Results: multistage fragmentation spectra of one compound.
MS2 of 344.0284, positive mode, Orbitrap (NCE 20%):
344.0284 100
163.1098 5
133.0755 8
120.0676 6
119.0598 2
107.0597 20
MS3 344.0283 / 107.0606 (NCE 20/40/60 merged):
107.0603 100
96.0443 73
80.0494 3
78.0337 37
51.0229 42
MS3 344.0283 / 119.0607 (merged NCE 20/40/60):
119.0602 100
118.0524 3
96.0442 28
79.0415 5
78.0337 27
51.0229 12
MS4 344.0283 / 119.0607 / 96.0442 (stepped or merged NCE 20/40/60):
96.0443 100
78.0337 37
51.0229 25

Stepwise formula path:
C13H15ClN3O2S2+, minus C7H8ClNO2S2 gives C6H7N2+
C13H15ClN3O2S2+, minus C6H8ClNO2S2 gives C7H7N2+
Q: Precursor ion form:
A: [M+H]+
Q: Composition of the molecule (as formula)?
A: C13H14ClN3O2S2
Q: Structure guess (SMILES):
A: CN(C1CN(c2ccccn2)C1)S(=O)(=O)c1ccc(Cl)s1
